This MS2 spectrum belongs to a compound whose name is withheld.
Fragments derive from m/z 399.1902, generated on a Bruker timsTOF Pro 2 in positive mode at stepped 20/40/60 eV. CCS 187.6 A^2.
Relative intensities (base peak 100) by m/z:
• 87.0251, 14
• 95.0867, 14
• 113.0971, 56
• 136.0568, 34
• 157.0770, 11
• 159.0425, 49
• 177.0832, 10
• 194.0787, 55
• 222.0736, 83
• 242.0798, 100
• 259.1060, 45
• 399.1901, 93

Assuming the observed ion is [M+H]+, M is 399.1902 - 1.0073 = 398.1829 Da.
formula_candidates=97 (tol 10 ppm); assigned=C20H25F3N2O3; error=+3.0 ppm; rdbe=8
Which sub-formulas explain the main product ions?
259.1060 C12H14F3N2O+, loss of C8H12O2
242.0798 C12H11F3NO+, loss of C8H15NO2
159.0425 C8H6F3+, loss of C12H20N2O3
113.0971 C7H13O+, loss of C13H13F3N2O2
95.0867 C7H11+, loss of C13H15F3N2O3
Fragment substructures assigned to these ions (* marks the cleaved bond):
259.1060 *NC1CC(=O)N(Cc2ccccc2C(F)(F)F)C1
242.0798 *C1CC(=O)N(Cc2ccccc2C(F)(F)F)C1
159.0425 *Cc1ccccc1C(F)(F)F
113.0971 *C1(CC)CCOCC1
The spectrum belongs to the C20H25F3N2O3 compound CCC1(C(=O)NC2CC(=O)N(Cc3ccccc3C(F)(F)F)C2)CCOCC1.
